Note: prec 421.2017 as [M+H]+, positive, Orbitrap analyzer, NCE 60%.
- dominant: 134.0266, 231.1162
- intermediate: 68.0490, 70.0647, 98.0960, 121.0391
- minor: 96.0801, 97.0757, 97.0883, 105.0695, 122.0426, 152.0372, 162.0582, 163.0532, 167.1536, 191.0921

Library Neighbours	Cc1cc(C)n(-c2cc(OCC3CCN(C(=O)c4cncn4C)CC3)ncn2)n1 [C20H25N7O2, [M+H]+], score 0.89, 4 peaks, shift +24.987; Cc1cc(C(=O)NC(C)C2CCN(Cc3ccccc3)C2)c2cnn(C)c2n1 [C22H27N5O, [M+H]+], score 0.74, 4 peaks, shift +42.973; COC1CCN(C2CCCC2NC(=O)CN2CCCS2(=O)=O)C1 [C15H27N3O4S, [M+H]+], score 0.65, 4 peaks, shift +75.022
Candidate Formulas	C19H28N6O3S (+0.2 ppm), C21H31F3O3S (-0.4 ppm), C12H34ClN8O2PS (-1.7 ppm), C12H31ClFN8O3P (+3.6 ppm); 66 CHNOPSFCl formulas within 5 ppm
Formula	C19H28N6O3S
Diagnostic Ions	70.0647 = pyrrolinium (proline/pyrrolidine immonium)
Smiles	Cc1cc(C)n(-c2cc(OCC3CCN(S(=O)(=O)N4CCCC4)CC3)ncn2)n1
